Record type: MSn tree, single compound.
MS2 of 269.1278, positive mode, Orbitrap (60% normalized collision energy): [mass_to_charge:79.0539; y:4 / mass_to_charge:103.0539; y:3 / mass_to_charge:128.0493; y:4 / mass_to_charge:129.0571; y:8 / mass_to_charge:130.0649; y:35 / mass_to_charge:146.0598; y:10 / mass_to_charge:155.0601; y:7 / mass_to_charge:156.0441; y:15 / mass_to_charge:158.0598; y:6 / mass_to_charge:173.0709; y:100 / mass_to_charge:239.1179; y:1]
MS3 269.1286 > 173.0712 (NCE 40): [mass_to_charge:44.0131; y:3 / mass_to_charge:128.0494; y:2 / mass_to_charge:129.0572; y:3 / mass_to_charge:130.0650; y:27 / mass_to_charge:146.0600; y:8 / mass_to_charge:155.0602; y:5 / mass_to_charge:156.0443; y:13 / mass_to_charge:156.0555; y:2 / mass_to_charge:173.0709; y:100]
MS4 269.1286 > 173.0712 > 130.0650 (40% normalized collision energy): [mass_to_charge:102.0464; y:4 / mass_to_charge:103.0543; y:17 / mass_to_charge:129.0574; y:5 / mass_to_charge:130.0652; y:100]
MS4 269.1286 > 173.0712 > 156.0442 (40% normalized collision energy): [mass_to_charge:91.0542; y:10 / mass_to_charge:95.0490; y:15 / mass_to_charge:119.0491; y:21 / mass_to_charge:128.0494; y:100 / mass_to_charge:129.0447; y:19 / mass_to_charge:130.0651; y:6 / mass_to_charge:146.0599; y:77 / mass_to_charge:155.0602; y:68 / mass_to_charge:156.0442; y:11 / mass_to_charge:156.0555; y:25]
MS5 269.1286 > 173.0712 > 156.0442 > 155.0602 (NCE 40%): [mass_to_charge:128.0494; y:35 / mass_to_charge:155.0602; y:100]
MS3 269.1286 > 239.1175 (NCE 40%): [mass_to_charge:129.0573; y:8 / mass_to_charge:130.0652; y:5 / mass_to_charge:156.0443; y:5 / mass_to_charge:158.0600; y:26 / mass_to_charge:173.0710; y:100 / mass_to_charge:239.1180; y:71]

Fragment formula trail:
C16H17N2O2+ -(C6H8O)-> C10H9N2O+ -(CHNO)-> C9H8N+
C16H17N2O2+ -(C6H8O)-> C10H9N2O+ -(H3N)-> C10H6NO+
C16H17N2O2+ -(CH2O)-> C15H15N2O+
{"adduct": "[M+H]+", "formula": "C16H16N2O2", "smiles": "O=C(NC1C=CC(CO)C1)c1cccc2cnccc12"}
